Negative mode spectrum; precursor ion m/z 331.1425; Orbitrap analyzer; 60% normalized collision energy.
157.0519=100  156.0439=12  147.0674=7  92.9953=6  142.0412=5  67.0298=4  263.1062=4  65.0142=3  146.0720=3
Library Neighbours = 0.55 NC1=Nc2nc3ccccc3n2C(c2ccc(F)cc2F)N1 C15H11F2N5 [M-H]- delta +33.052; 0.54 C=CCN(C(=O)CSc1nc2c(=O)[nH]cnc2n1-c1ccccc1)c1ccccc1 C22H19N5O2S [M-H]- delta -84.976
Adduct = [M-H]-
Formula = C17H16N8
Fragments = 157.0519 C8H5N4-, 156.0439 C8H4N4-, 67.0298 C3H3N2-, 65.0142 C3HN2-
Groups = aniline nitrogen; benzene ring; imidazole; pyrazole; pyrimidine
Name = 2-N-(1H-benzimidazol-5-yl)-4-N-(3-cyclopropyl-1H-pyrazol-5-yl)pyrimidine-2,4-diamine
Smiles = c1cc(Nc2cc(C3CC3)[nH]n2)nc(Nc2ccc3nc[nH]c3c2)n1
